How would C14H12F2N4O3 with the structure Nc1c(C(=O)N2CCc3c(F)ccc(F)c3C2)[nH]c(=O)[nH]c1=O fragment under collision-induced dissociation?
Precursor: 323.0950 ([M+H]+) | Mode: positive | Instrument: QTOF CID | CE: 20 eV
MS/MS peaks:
323.0955 (57, C14H13F2N4O3+), 306.0658 (4, C14H10F2N3O3+), 170.0779 (100, C9H10F2N+), 154.0250 (98, C5H4N3O3+), 126.0300 (8, C4H4N3O2+)
Collision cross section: 169.7
